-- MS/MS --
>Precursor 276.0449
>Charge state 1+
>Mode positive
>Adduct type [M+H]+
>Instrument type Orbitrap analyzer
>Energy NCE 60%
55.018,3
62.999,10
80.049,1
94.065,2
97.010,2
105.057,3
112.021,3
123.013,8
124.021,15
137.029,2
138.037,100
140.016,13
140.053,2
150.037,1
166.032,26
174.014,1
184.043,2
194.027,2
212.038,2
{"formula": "C11H14ClNO3S", "smiles": "C(C(=O)OCC)(=C(O)C(C)Cl)c1nc(C)cs1"}
